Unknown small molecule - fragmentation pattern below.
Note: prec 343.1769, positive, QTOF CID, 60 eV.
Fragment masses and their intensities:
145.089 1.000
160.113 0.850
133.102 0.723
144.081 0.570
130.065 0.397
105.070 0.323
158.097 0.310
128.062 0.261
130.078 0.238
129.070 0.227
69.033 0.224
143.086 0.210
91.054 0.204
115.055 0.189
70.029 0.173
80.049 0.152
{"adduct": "[M+H]+", "formula": "C18H22N4O3", "name": "(3S,4R)-4-[4-(5,7-dimethyl-1,2,3,4-tetrahydroisoquinoline-2-carbonyl)-1H-1,2,3-triazol-1-yl]oxolan-3-ol", "smiles": "Cc1cc(C)c2c(c1)CN(C(=O)c1cn(C3COCC3O)nn1)CC2"}
